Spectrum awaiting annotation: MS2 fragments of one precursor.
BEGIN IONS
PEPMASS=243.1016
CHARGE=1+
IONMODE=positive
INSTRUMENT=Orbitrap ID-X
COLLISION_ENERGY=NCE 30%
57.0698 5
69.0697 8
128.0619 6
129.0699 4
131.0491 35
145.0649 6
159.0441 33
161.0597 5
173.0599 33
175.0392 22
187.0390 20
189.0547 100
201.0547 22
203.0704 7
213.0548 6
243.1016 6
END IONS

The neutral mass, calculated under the [M+H-H2O]+ assumption, is 243.1016 + 17.0033 = 260.1049 Da.
With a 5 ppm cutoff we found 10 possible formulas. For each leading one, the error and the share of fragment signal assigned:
C15H16O4 +0.1 ppm, 100%
C6H18FN4O4P -0.3 ppm, 98%
C13H18F2OS +0.9 ppm, 64%
C7H18ClFN4O3 -1.0 ppm, 82%
C9H17N4O3P +4.1 ppm, 39%
Rather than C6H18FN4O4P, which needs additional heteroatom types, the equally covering C15H16O4 is selected (+0.1 ppm, RDBE 8).
Fragment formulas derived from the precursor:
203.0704 C12H11O3+, loss of C3H4
201.0547 C12H9O3+, loss of C3H6
189.0547 C11H9O3+, loss of C4H6
187.0390 C11H7O3+, loss of C4H8
175.0392 C10H7O3+, loss of isoprene (C5H8)
173.0599 C11H9O2+, loss of C4H6O
159.0441 C10H7O2+, loss of C5H8O
131.0491 C9H7O+, loss of C6H8O2
69.0697 C5H9+, loss of C10H6O3
Fragments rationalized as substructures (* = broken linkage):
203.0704 *C(*)Cc1c(OC)ccc2ccc(=O)oc12
201.0547 *C(*)Cc1c(OC)ccc2ccc(=O)oc12
189.0547 *Cc1c(OC)ccc2ccc(=O)oc12
187.0390 *Cc1c(OC)ccc2ccc(=O)oc12
Answer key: Auraptenol (C15H16O4); SMILES C=C(C)C(O)Cc1c(OC)ccc2ccc(=O)oc12
Which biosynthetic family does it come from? Shikimates and Phenylpropanoids / Coumarins
